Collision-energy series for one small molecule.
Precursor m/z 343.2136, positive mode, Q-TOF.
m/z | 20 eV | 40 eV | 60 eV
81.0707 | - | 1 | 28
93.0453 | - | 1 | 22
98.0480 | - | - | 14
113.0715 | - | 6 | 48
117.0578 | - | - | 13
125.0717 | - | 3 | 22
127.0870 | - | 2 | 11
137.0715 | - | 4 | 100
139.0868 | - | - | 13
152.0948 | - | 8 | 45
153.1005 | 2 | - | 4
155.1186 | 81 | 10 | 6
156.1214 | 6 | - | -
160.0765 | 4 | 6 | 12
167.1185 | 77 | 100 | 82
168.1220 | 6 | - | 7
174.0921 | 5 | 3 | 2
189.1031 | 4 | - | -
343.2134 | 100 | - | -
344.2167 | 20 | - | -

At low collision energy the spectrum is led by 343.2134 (C19H27N4O2+); at high energy, 137.0715 (C7H9N2O+) takes over.
- The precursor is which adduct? [M+H]+
- What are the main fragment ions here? 167.1185 C9H15N2O+; 160.0765 C10H10NO+; 155.1186 C8H15N2O+; 152.0948 C8H12N2O+; 139.0868 C7H11N2O+; 137.0715 C7H9N2O+; 127.0870 C6H11N2O+; 125.0717 C6H9N2O+
- Which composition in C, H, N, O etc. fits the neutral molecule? C19H26N4O2
- Deduced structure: COc1c(CNC2CC(=O)N(c3ccccc3)C2)c(C(C)C)nn1C
- What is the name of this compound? 4-({[5-methoxy-1-methyl-3-(propan-2-yl)-1H-pyrazol-4-yl]methyl}amino)-1-phenylpyrrolidin-2-one
